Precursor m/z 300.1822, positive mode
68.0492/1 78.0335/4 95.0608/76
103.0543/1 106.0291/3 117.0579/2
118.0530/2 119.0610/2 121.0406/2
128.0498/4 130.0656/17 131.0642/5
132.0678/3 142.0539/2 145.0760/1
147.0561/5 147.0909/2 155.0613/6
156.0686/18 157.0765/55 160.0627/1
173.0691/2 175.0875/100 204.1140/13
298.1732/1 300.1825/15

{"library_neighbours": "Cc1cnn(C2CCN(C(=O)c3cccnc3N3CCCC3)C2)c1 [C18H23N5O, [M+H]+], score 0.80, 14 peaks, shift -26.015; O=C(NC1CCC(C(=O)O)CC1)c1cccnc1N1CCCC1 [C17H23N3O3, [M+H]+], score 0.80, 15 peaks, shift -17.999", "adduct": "[M+H]+", "formula": "C16H21N5O", "fragments": "175.0875 C10H11N2O+, 157.0765 C10H9N2+, 156.0686 C10H8N2+, 130.0656 C9H8N+, 95.0608 C5H7N2+", "smiles": "CN(Cc1cnn(C)c1)C(=O)c1cccnc1N1CCCC1", "name": "N-methyl-N-[(1-methyl-1H-pyrazol-4-yl)methyl]-2-(pyrrolidin-1-yl)pyridine-3-carboxamide", "instrument": "Bruker timsTOF Pro 2", "collision_energy": "20/40/60 eV combined", "ccs": "168.4"}
